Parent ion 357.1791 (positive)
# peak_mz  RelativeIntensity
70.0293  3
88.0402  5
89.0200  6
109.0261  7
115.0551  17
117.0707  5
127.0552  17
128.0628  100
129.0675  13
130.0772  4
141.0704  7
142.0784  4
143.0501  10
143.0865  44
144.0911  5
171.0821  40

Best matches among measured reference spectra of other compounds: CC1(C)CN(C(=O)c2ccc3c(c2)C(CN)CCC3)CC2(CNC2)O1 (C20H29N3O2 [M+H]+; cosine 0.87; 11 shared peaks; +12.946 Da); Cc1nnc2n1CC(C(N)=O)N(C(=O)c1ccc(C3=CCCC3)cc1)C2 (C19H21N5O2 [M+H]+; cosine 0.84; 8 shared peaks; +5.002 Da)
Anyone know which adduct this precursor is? [M+H]+
What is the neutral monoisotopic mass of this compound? 356.1712
Formula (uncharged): C18H23F3N2O2
Molecular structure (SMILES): CC1C(C(F)(F)F)OCCN1C(=O)c1ccc2c(c1)C(CN)CCC2
Instrument: Bruker timsTOF Pro 2
CE: 60 eV
CCS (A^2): 189.5
